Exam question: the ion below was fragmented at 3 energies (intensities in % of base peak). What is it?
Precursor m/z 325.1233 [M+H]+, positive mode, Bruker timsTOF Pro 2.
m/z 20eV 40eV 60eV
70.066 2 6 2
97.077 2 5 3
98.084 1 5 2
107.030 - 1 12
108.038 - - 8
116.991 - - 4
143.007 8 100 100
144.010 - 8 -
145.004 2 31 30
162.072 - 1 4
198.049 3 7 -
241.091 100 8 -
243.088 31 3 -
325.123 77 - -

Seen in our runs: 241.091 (C12H15ClFN2+) tops the low-energy scan, 143.007 (C7H5ClF+) tops the high-energy scan.
- Candidate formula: C15H18ClFN4O
- Structure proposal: Cc1nc(CN2CCN(Cc3ccc(F)cc3Cl)CC2)no1
